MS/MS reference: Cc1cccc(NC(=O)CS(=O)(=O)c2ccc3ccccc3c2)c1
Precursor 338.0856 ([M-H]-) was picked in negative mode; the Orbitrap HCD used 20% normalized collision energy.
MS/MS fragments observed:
63.9619: 0.03 O2S-
141.0702: 0.21
205.0317: 1.00 C11H9O2S-
231.0111: 0.05 C12H7O3S-
338.0845: 0.25 C19H16NO3S-
